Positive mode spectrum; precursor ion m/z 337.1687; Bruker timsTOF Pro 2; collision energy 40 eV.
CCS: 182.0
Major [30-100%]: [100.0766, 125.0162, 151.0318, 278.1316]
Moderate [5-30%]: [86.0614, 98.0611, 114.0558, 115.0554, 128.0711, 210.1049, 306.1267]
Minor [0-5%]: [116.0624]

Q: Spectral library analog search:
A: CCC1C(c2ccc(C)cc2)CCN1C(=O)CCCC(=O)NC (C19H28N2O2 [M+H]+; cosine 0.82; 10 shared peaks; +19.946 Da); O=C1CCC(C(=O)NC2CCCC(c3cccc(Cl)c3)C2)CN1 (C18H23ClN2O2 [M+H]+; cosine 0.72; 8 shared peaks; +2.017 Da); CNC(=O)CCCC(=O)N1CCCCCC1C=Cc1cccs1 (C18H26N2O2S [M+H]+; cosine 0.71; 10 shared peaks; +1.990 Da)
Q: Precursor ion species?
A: [M+H]+
Q: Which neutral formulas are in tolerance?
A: C18H25ClN2O2 (+2.9 ppm), C13H22F6N2O (-6.6 ppm), C21H21FN2O (-7.0 ppm), C15H25FO7 (+8.9 ppm), C23H25Cl (-9.1 ppm); 43 CHNOPSFCl formulas within 10 ppm
Q: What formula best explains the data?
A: C18H25ClN2O2
Q: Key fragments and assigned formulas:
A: 278.1316 C16H21ClNO+, 125.0162 C7H6Cl+, 100.0766 C5H10NO+
Q: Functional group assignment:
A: amide, benzene ring, aryl chloride
Q: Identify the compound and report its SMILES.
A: c1(Cl)ccc(C2CCCCCN2C(=O)CCCC(=O)NC)cc1
